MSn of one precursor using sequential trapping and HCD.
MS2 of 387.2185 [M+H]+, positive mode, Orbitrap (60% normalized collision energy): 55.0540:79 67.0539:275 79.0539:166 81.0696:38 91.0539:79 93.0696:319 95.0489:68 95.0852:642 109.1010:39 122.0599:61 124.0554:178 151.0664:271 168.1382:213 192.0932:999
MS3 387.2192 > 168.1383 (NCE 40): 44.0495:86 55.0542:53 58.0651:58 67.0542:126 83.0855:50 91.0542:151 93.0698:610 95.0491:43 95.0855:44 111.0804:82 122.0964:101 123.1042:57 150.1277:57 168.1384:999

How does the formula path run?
C21H28FN4O2+ -(C11H10FN3O)-> C10H18NO+
1. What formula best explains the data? C21H27FN4O2
2. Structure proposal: Cc1cc(NC(=O)CNC2CCCC23CCOCC3)n(-c2ccc(F)cc2)n1
